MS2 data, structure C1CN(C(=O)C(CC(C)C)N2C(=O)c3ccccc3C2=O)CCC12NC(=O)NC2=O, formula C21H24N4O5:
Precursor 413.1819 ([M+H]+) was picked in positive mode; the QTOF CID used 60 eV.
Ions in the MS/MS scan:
strong (>30%): 160.0396 [C9H6NO2+]
medium (5-30%): 130.0294 [C8H4NO+] 133.0288 [C8H5O2+] 174.0552 [C10H8NO2+] 147.0443
weak (<5%): 148.0405 [C8H6NO2+] 105.0339 [C7H5O+]
